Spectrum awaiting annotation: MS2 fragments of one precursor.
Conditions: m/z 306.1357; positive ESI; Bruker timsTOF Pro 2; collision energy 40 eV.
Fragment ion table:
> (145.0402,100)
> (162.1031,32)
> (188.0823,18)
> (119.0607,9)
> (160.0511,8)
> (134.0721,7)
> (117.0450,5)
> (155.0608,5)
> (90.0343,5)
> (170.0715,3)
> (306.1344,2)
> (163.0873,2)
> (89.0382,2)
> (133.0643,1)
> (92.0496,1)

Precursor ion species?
[M+H]+
What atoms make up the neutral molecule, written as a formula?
C17H15N5O
Can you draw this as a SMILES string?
CCn1c(NC(=O)c2n[nH]c3ccccc23)nc2ccccc21
